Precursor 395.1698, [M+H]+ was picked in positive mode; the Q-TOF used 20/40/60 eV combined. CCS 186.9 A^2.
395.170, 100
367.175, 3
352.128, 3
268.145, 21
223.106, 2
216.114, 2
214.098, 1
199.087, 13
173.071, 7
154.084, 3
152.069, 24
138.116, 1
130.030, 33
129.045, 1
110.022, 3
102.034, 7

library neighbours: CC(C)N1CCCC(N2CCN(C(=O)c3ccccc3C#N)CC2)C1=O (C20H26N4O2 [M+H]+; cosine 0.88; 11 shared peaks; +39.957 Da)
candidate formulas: C11H23ClF4N8O (+1.5 ppm), C19H21F3N4O2 (+2.2 ppm), C16H25ClF6N2 (+3.7 ppm), C16H25F3N4O2S (-6.4 ppm), C17H23FN6O2S (+9.6 ppm); 124 CHNOPSFCl formulas within 10 ppm
formula: C19H21F3N4O2
precursor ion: C19H22F3N4O2+
fragments: 367.175 C18H22F3N4O+; 268.145 C16H18N3O+; 173.071 C10H9N2O+; 152.069 C6H9F3N+; 102.034 C7H4N+
rdbe: 10
groups: amide; lactam; tertiary amine; nitrile; benzene ring; piperazine; trifluoromethyl
smiles: N#Cc1ccccc1C(=O)N1CCN(C2CCCN(CC(F)(F)F)C2=O)CC1
